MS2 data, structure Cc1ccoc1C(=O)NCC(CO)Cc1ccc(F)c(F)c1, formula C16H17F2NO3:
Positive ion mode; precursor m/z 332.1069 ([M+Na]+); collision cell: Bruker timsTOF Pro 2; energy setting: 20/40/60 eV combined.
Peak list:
> 81.0708 4
> 117.0707 4
> 122.0606 5
> 149.0725 3
> 152.0612 4
> 167.0866 18
> 263.1266 2
> 332.1068 100
Ion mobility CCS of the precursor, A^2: 246.7
